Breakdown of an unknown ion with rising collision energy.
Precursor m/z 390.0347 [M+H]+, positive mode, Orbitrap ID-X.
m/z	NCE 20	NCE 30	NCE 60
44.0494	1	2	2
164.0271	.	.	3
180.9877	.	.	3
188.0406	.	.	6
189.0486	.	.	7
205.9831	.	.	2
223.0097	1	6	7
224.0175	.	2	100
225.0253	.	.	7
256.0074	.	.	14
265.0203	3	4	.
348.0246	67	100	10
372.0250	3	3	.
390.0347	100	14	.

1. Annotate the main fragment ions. 348.0246 C12H15ClN3O3S2+
2. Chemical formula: C14H16ClN3O4S2
3. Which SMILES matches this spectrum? CC(=O)Nc1nc(C)c(-c2ccc(Cl)c(S(=O)(=O)NCCO)c2)s1
4. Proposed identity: PIK-93
